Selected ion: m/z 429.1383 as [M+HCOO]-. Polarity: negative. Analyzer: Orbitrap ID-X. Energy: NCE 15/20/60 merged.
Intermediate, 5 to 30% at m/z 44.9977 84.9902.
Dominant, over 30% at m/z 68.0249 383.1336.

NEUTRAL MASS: 384.1409
FORMULA: C17H19F3N4O3
SMILES: O=C(CCn1ccnn1)NC1(c2cccc(OC(F)(F)F)c2)CCOCC1
